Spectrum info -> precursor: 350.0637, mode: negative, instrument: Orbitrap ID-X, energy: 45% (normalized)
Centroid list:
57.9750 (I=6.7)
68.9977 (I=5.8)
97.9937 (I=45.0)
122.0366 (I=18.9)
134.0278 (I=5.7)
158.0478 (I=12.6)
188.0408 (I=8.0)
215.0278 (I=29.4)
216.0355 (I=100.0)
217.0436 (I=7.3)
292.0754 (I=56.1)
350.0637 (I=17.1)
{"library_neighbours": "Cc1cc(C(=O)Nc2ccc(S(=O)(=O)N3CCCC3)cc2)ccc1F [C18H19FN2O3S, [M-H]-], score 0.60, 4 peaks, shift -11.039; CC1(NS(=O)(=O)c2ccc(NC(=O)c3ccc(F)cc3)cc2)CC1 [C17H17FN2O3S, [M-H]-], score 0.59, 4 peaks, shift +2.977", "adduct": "[M-H]-", "neutral_mass": "351.0711", "candidate_formulas": "C15H17N3O3S2 (-0.4 ppm), C8H19Cl2N5O6 (-0.7 ppm), C13H11F2N7OS (-1.2 ppm), C10H9F4N7O3 (+1.9 ppm); 53 CHNOPSFCl formulas within 5 ppm", "formula": "C15H17N3O3S2", "fragments": "217.0436 C11H9N2OS-, 216.0355 C11H8N2OS-, 215.0278 C11H7N2OS-, 97.9937 C3H2N2S-, 57.9750 CNS-", "groups": "amide; sulfonamide; benzene ring; pyrrolidine; thiazole", "name": "4-methyl-3-(1-pyrrolidinylsulfonyl)-N-(1,3-thiazol-2-yl)benzamide", "smiles": "S(=O)(=O)(c1cc(C(=O)Nc2nccs2)ccc1C)N1CCCC1"}
